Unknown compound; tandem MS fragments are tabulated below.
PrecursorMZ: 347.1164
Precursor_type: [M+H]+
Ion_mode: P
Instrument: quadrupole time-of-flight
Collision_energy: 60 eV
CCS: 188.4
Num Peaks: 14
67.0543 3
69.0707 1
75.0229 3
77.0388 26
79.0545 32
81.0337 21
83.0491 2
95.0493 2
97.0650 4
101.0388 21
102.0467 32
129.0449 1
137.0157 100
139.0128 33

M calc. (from [M+H]+): 347.1164 - 1.0073 = 346.1091 Da
Formula: C18H19ClN2O3, +2.0 ppm, RDBE 10 (one of 92 candidates at 10 ppm).
Observed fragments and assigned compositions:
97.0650 C6H9O+, loss of C12H11ClN2O2
81.0337 C5H5O+, loss of C13H15ClN2O2
79.0545 C6H7+, loss of C12H13ClN2O3
77.0388 C6H5+, loss of C12H15ClN2O3; phenyl
67.0543 C5H7+, loss of C13H13ClN2O3
Fragment-to-structure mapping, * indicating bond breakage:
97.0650 *C1CC2CCC1O2
81.0337 *CC1CCC(*)O1
79.0545 *c1ccc(*)cc1
77.0388 *c1ccc(*)cc1
Correct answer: Cc1nc(CNC(=O)C2CC3CCC2O3)oc1-c1ccc(Cl)cc1 with formula C18H19ClN2O3
